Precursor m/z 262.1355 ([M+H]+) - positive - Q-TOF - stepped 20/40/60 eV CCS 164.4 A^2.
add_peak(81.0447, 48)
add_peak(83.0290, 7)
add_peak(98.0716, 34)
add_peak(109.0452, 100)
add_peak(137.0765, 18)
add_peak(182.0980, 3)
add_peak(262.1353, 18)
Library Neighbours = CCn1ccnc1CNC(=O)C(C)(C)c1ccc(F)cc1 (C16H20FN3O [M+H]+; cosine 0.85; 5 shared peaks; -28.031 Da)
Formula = C14H16FN3O
Precursor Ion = C14H17FN3O+
Smiles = CCC(C(=O)NCc1ncc[nH]1)c1ccc(F)cc1
